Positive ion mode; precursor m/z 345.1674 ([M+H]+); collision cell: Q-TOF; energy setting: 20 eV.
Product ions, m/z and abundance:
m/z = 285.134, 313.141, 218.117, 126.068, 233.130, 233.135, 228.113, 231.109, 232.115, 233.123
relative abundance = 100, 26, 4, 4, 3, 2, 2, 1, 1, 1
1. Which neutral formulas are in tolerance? C16H20N6O3 (+1.3 ppm), C13H24ClF3N4O (+3.1 ppm), C14H30FO4PS (+4.3 ppm), C11H26F2N6S2 (-7.9 ppm); 59 CHNOPSFCl formulas within 10 ppm
2. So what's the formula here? C16H20N6O3
3. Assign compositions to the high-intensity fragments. 313.141 C15H17N6O2+; 218.117 C13H16NO2+
4. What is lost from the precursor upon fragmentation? CH4O (methanol) to 313.141
5. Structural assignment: COC(=O)c1ccc(N2CCN(C(=O)Cn3cnnn3)C(C)C2)cc1
